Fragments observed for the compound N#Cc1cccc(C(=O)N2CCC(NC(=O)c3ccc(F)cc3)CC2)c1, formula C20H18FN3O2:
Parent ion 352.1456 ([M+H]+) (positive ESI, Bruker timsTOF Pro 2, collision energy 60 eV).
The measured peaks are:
mz,intensity,formula
74.0155,6,
75.0232,15,C6H3+
78.0341,3,C5H4N+
95.0298,100,C6H4F+
96.0449,4,C5H6NO+
102.0346,37,
123.0248,65,C7H4FO+
130.0298,18,
130.0409,4,
